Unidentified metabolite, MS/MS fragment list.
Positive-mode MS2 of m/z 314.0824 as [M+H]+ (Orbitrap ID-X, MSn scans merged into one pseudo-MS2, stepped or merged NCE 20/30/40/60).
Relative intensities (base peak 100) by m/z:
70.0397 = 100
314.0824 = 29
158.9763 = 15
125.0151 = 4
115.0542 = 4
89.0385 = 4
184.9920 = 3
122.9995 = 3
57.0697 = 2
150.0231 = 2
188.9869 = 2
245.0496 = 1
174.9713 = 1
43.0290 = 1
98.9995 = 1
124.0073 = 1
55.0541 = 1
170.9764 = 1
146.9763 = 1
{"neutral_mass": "313.0749", "precursor_ion": "C14H18Cl2N3O+", "fragments": "184.9920 C9H7Cl2+, 158.9763 C7H5Cl2+, 125.0151 C7H6Cl+, 70.0397 C2H4N3+", "diagnostic_ions": "125.0151 = chlorobenzyl, 57.0697 = butyl cation", "formula": "C14H17Cl2N3O", "rdbe": "7", "class": "Benzene and substituted derivatives / Halobenzenes", "groups": "alcohol, benzene ring, aryl chloride", "smiles": "CCCCC(O)(Cn1cncn1)c1ccc(Cl)cc1Cl", "name": "Hexaconazole"}
